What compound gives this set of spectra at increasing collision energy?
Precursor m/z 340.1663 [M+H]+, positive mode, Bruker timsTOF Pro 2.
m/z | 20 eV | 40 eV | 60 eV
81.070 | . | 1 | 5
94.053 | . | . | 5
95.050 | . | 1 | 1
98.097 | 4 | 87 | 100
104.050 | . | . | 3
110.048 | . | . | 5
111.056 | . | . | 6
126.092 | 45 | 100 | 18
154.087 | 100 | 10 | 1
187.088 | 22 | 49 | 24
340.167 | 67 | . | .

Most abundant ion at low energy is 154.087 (C8H12NO2+); at high energy it is 98.097 (C6H12N+).
- Assigned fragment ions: 187.088 C11H11N2O+; 154.087 C8H12NO2+; 126.092 C7H12NO+; 98.097 C6H12N+
- Give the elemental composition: C19H21N3O3
- SMILES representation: O=C(CN1CCCCCC1=O)Nc1cnccc1Oc1ccccc1
